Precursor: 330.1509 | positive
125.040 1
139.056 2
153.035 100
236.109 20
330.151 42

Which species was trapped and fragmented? [M+H]+. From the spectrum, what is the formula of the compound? C19H20FNO3. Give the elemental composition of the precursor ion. C19H21FNO3+. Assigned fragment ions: 236.109 C13H15FNO2+; 153.035 C8H6FO2+. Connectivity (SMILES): COc1cc(C(=O)N2CCC(Oc3ccccc3)CC2)ccc1F. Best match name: 1-(4-fluoro-3-methoxybenzoyl)-4-phenoxypiperidine. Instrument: Bruker timsTOF Pro 2. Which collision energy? 20 eV. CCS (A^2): 181.1.
